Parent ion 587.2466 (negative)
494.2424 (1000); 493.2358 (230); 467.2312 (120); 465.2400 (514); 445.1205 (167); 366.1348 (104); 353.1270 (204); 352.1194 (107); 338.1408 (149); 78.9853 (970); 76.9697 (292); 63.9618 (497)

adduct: [M-H]-
formula: C28H37FN6O5S
class: Diazines / Pyrimidines and pyrimidine derivatives
groups: alcohol; methoxy; tertiary amine; sulfonamide; benzene ring; pyridine; piperidine
smiles: COc1ncc(-c2nc(N3CCOCC3)nc3c(CN4CCC(C(C)(C)O)CC4)cc(F)cc23)cc1NS(C)(=O)=O
name: linperlisib
instrument: Orbitrap ID-X
collision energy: NCE 60%
